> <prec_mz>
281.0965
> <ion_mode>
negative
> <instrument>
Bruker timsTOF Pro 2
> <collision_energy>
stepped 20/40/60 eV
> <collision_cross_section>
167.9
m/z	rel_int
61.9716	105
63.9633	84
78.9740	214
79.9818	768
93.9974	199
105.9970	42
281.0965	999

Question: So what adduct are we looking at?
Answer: [M-H]-
Question: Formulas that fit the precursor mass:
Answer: C13H18N2O3S (-0.1 ppm), C8H19ClN6OS (+2.9 ppm), C15H19ClO3 (+5.3 ppm); 33 CHNOPSFCl formulas within 10 ppm
Question: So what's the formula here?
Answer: C13H18N2O3S
Question: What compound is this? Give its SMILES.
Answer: O=S(N)(=O)CCNC(=O)C1(c2cccc(C)c2)CC1
